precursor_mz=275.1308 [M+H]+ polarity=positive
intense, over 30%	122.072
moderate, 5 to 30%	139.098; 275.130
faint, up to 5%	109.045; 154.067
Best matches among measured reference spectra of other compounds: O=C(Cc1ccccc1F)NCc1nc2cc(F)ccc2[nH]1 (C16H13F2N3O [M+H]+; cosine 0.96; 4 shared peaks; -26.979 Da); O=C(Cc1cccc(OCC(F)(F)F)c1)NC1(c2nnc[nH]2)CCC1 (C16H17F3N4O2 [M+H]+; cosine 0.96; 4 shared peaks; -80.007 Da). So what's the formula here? C14H15FN4O. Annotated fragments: 139.098 C6H11N4+, 122.072 C6H8N3+, 109.045 C7H6F+. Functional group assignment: amide, benzene ring, aryl fluoride. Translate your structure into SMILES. O=C(Cc1ccc(F)cc1)NC1(c2nnc[nH]2)CCC1. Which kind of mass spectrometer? Bruker timsTOF Pro 2. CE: 20 eV. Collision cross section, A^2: 162.7.
